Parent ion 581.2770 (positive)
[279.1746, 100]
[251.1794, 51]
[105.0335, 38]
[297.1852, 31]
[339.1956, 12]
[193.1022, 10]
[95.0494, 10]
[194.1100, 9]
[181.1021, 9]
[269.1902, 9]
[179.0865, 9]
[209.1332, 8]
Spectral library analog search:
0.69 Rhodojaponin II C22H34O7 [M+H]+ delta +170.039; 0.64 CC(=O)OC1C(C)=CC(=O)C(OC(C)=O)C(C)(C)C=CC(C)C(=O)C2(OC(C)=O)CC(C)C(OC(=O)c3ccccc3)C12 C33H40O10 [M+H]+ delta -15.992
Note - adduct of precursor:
[M+H]+
Uncharged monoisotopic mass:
580.2672
Q: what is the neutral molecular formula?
C33H40O9
Label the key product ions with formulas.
339.1956 C22H27O3+, 105.0335 C7H5O+, 95.0494 C6H7O+
Peaks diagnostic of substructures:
105.0335 = benzoyl
Identify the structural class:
Prenol lipids
Structure, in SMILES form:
CC(=O)OCC1=CCC2C(C=C(C)C(=O)C3(OC(C)=O)CC(C)C(OC(=O)c4ccccc4)C3C1OC(C)=O)C2(C)C
Common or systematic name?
Euphorbia factor L7b
Instrument:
Orbitrap ID-X
Collision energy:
NCE 15/20/60 merged
